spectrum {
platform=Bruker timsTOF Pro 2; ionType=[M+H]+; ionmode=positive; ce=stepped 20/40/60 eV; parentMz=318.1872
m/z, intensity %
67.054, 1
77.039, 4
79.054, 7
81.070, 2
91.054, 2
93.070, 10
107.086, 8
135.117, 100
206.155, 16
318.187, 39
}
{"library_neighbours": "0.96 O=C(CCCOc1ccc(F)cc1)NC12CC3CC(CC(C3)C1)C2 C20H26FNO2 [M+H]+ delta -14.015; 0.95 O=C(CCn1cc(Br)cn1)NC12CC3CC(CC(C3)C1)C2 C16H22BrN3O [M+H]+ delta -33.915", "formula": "C19H24FNO2", "precursor_ion": "C19H25FNO2+", "diagnostic_ions": "77.039 = phenyl", "smiles": "C1C2CC3CC(C2)CC1(C(=O)NCCOc1ccccc1F)C3"}
